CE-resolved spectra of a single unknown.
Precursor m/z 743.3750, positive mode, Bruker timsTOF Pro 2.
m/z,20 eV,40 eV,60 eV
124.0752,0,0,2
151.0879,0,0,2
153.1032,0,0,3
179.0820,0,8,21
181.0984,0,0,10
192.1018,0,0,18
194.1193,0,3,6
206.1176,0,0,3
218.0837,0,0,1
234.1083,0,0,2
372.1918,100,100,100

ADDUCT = [2M+H]+
FRAGMENTS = 372.1918 C20H26N3O4+; 192.1018 C11H14NO2+; 179.0820 C9H11N2O2+
FORMULA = C20H25N3O4
SMILES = COc1cc2c(cc1OC)CN(C(=O)Cn1cnc(C(C)C)cc1=O)CC2
